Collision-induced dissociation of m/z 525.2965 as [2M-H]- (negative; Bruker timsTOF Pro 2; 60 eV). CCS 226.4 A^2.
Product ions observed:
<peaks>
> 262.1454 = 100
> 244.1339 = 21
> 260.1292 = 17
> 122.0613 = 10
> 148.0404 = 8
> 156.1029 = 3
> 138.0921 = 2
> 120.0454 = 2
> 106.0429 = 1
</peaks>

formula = C15H21NO3
smiles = c1(CNC(=O)CC2CCCCC2O)cccc(O)c1
